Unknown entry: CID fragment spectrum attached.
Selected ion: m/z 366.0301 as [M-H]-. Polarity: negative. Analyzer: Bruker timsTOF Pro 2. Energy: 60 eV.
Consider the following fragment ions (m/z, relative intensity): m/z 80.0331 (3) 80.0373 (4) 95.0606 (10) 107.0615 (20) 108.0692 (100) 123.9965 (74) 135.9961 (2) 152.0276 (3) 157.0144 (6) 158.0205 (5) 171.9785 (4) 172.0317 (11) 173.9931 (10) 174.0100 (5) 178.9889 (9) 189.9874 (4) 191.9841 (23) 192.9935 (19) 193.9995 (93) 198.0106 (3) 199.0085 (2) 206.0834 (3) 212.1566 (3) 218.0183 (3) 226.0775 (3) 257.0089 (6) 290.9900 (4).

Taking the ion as [M-H]-, the neutral mass is 366.0301 + 1.0073 = 367.0374 Da.
Entry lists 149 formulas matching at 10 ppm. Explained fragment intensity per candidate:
C14H11F2N5OS2 +0.2 ppm, 99%
C15H11ClFN3O5 +0.7 ppm, 99%
C14H11FN3O6P +1.2 ppm, 99%
C13H13ClF3N3O2S +1.3 ppm, 97%
Candidates C13H13ClF3N3O2S and C14H11F2N5OS2 share identical fragment coverage; final call C13H13ClF3N3O2S (+1.3 ppm, RDBE 7).
So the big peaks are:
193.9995 C7H4ClF3N-, loss of C6H8N2O2S
191.9841 C7H2ClF3N-, loss of C6H10N2O2S
173.9931 C7H3ClF2N-, loss of C6H9FN2O2S
108.0692 C6H8N2-, loss of C7H4ClF3NO2S
107.0615 C6H7N2-, loss of C7H5ClF3NO2S
95.0606 C5H7N2-, loss of C8H5ClF3NO2S
Candidate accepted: c1(Cl)ccc(NS(=O)(=O)c2c(C)nn(C)c2C)c(C(F)(F)F)c1, C13H13ClF3N3O2S.
